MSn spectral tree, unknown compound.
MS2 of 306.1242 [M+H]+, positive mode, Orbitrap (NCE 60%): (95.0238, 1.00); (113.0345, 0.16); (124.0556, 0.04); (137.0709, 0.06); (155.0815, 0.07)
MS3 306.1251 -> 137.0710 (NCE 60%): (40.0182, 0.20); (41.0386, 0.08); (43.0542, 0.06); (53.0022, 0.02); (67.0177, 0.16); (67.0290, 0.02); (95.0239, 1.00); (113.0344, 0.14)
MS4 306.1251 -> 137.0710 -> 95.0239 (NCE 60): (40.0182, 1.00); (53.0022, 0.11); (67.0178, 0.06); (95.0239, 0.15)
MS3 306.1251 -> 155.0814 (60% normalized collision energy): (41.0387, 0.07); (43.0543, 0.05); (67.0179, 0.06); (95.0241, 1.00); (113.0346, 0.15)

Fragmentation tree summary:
C15H17FN3O3+ -(C8H8FNO2)-> C7H9N2O+ -(C3H6)-> C4H3N2O+
FORMULA: C15H16FN3O3
SMILES: CC(C)n1ccc(C(=O)NC(C(=O)O)c2ccccc2F)n1
